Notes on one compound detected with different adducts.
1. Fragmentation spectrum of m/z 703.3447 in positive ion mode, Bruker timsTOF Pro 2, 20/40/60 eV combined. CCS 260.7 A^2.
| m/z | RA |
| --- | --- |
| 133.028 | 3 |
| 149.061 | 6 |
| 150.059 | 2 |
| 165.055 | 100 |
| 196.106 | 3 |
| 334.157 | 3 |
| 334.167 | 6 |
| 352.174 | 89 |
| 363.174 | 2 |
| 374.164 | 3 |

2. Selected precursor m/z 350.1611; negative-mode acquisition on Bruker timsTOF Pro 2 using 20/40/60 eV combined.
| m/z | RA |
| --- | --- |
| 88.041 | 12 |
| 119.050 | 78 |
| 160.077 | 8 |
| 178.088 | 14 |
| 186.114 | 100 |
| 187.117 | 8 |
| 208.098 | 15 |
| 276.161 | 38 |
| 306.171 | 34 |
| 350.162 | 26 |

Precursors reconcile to 351.1687 from 703.3447 as [2M+H]+; 351.1684 from 350.1611 as [M-H]-.
Chemical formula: C18H25NO6
Major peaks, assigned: from the [M-H]- precursor, 306.171 C17H24NO4-; 276.161 C16H22NO3-; 208.098 C11H14NO3-; 186.114 C9H16NO3-; 119.050 C8H7O-
Top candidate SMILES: c1c(CNC(=O)C(C)OCC2CCCCO2)ccc(OC)c1C(=O)O
